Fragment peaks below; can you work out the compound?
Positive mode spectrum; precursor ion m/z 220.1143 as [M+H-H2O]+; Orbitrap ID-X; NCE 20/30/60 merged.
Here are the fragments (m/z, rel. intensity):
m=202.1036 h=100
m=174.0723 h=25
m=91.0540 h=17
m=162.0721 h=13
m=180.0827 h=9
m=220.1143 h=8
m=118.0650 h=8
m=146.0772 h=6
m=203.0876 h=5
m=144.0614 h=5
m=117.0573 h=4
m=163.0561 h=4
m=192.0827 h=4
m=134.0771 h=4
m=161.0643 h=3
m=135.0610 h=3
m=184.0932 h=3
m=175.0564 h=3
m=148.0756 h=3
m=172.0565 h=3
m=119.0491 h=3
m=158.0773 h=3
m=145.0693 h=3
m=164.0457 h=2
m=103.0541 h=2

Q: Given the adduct [M+H-H2O]+, what is the neutral mass? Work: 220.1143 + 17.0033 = 237.1176 Da.
The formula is C11H16BNO4 (+1.5 ppm, RDBE 5).
Subformula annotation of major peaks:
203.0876 C11H12BO3+, loss of ammonia (H3N)
202.1036 C11H13BNO2+, loss of water (H2O)
180.0827 C8H11BNO3+, loss of C3H4
174.0723 C9H9BNO2+, loss of C2H6O
162.0721 C8H9BNO2+, loss of C3H6O
146.0772 C8H9BNO+, loss of C3H6O2 (methyl acetate or propionic acid)
144.0614 C8H7BNO+, loss of C3H8O2
118.0650 C8H8N+, loss of C3H7BO3
91.0540 C7H7+, loss of C4H8BNO3; benzyl/tropylium
Each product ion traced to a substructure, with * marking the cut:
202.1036 *CCCOc1cccc2c1B(*)OC2CN
180.0827 *Oc1cccc2c1B(O)OC2CN
174.0723 *COc1cccc2c1B(*)OC2CN
162.0721 *c1cccc2c1B(O)OC2CN
These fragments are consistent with Epetraborole, C11H16BNO4 (NCC1OB(O)c2c(OCCCO)cccc21).
